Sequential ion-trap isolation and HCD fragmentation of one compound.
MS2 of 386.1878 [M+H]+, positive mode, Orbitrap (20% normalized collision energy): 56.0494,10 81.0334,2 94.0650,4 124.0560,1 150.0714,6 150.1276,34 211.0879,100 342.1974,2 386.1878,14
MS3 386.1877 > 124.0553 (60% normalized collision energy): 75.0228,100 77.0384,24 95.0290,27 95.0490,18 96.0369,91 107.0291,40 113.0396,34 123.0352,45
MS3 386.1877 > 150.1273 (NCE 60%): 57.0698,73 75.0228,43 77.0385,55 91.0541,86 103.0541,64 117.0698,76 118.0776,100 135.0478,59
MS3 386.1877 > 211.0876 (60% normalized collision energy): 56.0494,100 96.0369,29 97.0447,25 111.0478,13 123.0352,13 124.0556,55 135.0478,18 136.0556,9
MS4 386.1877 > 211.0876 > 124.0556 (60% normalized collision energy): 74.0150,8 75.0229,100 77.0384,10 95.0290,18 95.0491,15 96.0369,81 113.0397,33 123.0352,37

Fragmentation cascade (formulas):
C21H25FN3O3+ -(C14H18N2O3)-> C7H7FN+
C21H25FN3O3+ -(C11H9FN2O3)-> C10H16N+
C21H25FN3O3+ -(C11H13NO)-> C10H12FN2O2+ -(C3H5NO2)-> C7H7FN+
Composition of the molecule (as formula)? C21H24FN3O3
What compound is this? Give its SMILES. CC(C)(C)c1ccc(NC(=O)NCC2CN(c3ccc(F)cc3)C(=O)O2)cc1
